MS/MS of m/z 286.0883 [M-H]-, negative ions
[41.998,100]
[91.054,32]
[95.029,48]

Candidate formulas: C16H14FNO3 (-0.7 ppm), C10H15FN5O2P (+2.9 ppm), C11H23ClFNS2 (+3.9 ppm); 20 CHNOPSFCl formulas within 5 ppm. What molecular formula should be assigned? C16H14FNO3. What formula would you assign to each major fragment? 41.998 CNO-. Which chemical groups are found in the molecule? carboxylic acid, amide, benzene ring, aryl fluoride. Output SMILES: O=C(NC(Cc1ccccc1)C(=O)O)c1ccc(F)cc1. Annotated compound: 2-[(4-fluorophenyl)formamido]-3-phenylpropanoic acid. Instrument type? Orbitrap ID-X. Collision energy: 60% (normalized).
